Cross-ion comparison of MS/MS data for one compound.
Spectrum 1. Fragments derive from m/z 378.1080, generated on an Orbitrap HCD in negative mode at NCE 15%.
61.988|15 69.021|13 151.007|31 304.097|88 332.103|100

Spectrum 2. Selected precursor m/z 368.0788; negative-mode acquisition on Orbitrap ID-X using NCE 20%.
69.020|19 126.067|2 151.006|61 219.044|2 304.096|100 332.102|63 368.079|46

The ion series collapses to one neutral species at 333.1098 from 378.1080 as [M+HCOO]-, 333.1094 from 368.0788 as [M+Cl]-.
What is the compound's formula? C14H16ClN7O. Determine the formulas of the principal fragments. from the [M+HCOO]- precursor, 332.103 C14H15ClN7O-, 151.007 C7H4ClN2-, 69.021 CHN4-. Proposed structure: O=C(CCCn1cnnn1)NCCn1cnc2cc(Cl)ccc21.
